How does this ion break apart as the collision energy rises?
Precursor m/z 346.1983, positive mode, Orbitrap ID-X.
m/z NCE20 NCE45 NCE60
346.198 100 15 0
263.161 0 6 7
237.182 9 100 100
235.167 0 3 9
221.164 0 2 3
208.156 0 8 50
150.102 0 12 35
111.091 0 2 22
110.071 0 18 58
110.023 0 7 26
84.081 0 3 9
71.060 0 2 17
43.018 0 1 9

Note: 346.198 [C16H24N7O2+] is the top peak at low CE, replaced by 237.182 [C11H21N6+] once the energy is high.
Adduct: [M+H]+
For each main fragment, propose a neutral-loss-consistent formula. 237.182 C11H21N6+; 208.156 C10H18N5+; 110.023 C5H4NO2+
Provide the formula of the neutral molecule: C16H23N7O2
Suggested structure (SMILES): Cc1oncc1C(=O)NCc1nc(N(C)C)nc(N2CCCCC2)n1
